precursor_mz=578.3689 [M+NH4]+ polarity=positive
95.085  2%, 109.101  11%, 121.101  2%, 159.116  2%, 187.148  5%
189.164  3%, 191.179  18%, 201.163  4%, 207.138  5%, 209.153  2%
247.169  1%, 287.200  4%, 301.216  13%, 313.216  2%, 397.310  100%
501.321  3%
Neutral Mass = 560.3349
Candidate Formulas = C32H48O8 (+0.3 ppm), C27H49ClN4O6 (+1.8 ppm), C21H47F2N8O5P (-4.3 ppm); 106 CHNOPSFCl formulas within 5 ppm
Formula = C32H48O8
Class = Prenol lipids / Triterpenoids
Np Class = Terpenoids; Triterpenoids
Groups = carboxylic acid, ester, lactone, steroid-type tetracycle
Smiles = CC(=O)OC1CC2C3(C)CCC(OC(=O)CC(=O)O)C(C)(C)C3CCC2(C)C2(C)CCC(C3(C)CCC(=O)O3)C12
Instrument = Orbitrap ID-X
Collision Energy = NCE 20
